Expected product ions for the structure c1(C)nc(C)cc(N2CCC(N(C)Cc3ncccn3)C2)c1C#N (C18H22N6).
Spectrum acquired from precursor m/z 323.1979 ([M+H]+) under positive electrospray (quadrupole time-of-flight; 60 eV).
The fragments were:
77.0386 32
81.0447 9
104.0499 53
131.0609 100
133.0749 9
148.0877 9
160.0875 19
170.0720 9
172.0877 27
183.0889 7
184.0873 25
185.0941 23
186.1014 15
198.1028 12
200.1180 19
